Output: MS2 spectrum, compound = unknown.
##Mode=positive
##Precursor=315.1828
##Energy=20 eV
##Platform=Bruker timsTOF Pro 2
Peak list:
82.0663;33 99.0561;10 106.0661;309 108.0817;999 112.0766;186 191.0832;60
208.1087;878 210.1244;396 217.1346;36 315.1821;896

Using [M+H]+, the arithmetic 315.1828 - 1.0073 gives 314.1755 Da for M.
Elemental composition C17H22N4O2 (+4.0 ppm, RDBE 9), picked from 26 formulas within 10 ppm.
Top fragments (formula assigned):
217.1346 C13H17N2O+, loss of C4H6N2O
210.1244 C10H16N3O2+, loss of C7H7N
208.1087 C10H14N3O2+, loss of C7H9N
191.0832 C10H11N2O2+, loss of C7H12N2
112.0766 C6H10NO+, loss of C11H13N3O
108.0817 C7H10N+, loss of C10H13N3O2
106.0661 C7H8N+, loss of C10H15N3O2
82.0663 C5H8N+, loss of C12H15N3O2
Bond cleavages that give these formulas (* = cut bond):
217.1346 *C(=O)C1CCN(C(C)c2cccnc2)CC1
210.1244 *N1CCC(C(=O)Nc2cc(C)on2)CC1
208.1087 *N1CCC(C(=O)Nc2cc(C)on2)CC1
191.0832 *CCC(CC*)C(=O)Nc1cc(C)on1
On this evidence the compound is N-(5-methyl-1,2-oxazol-3-yl)-1-[1-(pyridin-3-yl)ethyl]piperidine-4-carboxamide (C17H22N4O2), SMILES Cc1cc(NC(=O)C2CCN(C(C)c3cccnc3)CC2)no1.
The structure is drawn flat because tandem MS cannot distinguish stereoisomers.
